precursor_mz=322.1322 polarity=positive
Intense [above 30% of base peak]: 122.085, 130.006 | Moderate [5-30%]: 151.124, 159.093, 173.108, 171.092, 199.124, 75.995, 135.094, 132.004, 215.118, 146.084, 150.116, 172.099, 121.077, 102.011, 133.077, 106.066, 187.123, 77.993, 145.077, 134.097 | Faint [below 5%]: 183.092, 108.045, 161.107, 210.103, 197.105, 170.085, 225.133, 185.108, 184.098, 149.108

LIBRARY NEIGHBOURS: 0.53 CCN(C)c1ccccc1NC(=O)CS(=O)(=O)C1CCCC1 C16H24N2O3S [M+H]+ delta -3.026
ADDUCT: [M+H]+
CANDIDATE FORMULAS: C7H22ClFN7O2P (+1.3 ppm), C16H20ClN3O2 (+1.6 ppm), C17H15N5O2 (+7.3 ppm); 45 CHNOPSFCl formulas within 10 ppm
FORMULA: C16H20ClN3O2
FRAGMENTS: 151.124 C9H15N2+; 130.006 C5H5ClNO+; 122.085 C7H10N2+
SMILES: c1(Cl)onc(C)c1CCC(=O)Nc1ccc(C)cc1NCC
INSTRUMENT: Bruker timsTOF Pro 2
COLLISION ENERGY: 40 eV
CCS: 171.1
